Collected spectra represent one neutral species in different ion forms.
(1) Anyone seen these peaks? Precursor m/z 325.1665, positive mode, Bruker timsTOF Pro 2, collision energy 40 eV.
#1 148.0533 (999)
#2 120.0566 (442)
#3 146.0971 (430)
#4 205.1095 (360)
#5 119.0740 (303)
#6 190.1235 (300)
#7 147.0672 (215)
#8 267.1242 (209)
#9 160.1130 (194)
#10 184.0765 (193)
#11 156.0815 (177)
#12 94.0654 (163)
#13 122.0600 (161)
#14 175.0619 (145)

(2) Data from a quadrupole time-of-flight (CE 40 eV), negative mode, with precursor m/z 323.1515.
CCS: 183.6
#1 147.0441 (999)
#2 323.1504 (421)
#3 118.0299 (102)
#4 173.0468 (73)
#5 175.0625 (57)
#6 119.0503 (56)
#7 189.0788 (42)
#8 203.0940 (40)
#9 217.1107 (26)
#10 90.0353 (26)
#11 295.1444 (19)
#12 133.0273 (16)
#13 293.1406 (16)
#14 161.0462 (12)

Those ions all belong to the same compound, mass 324.1592 from 325.1665 as [M+H]+, 324.1588 from 323.1515 as [M-H]-.
{"formula": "C18H20N4O2", "fragments": "from the [M+H]+ precursor, 205.1095 C10H13N4O+, 190.1235 C12H16NO+, 146.0971 C10H12N+, 120.0566 C6H6N3+, 119.0740 C8H9N+", "smiles": "CC1COC(c2ccccc2)CN1Cc1cc(=O)n2nccc2[nH]1"}
